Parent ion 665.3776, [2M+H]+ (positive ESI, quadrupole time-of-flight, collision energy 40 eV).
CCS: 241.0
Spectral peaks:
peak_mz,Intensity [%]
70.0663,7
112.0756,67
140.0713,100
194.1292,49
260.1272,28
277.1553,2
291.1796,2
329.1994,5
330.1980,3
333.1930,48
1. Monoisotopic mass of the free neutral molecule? 332.1848
2. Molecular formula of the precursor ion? C34H49N8O6+
3. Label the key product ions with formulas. 333.1930 C17H25N4O3+; 194.1292 C10H16N3O+; 140.0713 C7H10NO2+; 112.0756 C6H10NO+; 70.0663 C4H8N+
4. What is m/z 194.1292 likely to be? C10H16N3O+
5. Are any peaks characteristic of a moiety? 70.0663 = pyrrolinium (proline/pyrrolidine immonium)
6. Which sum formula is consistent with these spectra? C17H24N4O3
7. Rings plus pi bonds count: 8
8. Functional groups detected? amide; piperidine; pyrrolidine
9. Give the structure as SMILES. CC(=O)N1CCCC1C(=O)N1CCC(c2noc(C3CC3)n2)CC1
